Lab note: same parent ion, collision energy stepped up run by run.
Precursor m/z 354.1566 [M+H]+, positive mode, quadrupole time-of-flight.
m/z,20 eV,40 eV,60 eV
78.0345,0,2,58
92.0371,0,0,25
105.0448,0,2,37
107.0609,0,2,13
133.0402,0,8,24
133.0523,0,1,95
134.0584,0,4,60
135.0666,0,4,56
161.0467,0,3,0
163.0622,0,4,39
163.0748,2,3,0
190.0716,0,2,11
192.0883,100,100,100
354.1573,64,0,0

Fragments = 192.0883 C8H10N5O+, 190.0716 C8H8N5O+, 163.0622 C7H7N4O+, 135.0666 C6H7N4+, 133.0523 C6H5N4+, 78.0345 C5H4N+
Formula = C18H19N5O3
Smiles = CN(C(=O)c1cnc2c(c1)nnn2C)C(C)(C)c1ccc2c(c1)OCO2
